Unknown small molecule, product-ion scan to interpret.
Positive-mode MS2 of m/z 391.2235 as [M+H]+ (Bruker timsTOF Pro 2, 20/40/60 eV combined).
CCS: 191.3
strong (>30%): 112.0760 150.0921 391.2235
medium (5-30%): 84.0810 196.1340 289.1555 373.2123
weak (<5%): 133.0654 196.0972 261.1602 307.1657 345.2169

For [M+H]+ the neutral molecule weighs 391.2235 - 1.0073 = 390.2162.
Even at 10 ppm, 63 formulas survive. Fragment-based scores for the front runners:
C14H30N8O3S +0.2 ppm, 100%
C21H30N2O5 +1.9 ppm, 100%
C19H32F2N2O2S +2.5 ppm, 97%
C15H31N6O4P +4.6 ppm, 97%
C14H27FN8O4 +5.9 ppm, 100%
Candidate C21H30N2O5 preferred (+1.9 ppm, RDBE 8); candidates such as C14H30N8O3S achieve the same coverage only with more heteroatom kinds.
Major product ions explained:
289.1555 C16H21N2O3+, loss of C5H10O2
196.1340 C11H18NO2+, loss of C10H13NO3
150.0921 C9H12NO+, loss of C12H19NO4
112.0760 C6H10NO+, loss of C15H21NO4
84.0810 C5H10N+, loss of C16H21NO5; tetrahydropyridinium (piperidine type)
Top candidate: 2-{[1-(2,2-dimethylpropanoyl)piperidin-4-yl]formamido}-2-methyl-3-phenoxypropanoic acid, C21H30N2O5, SMILES CC(C)(C)C(=O)N1CCC(C(=O)NC(C)(COc2ccccc2)C(=O)O)CC1
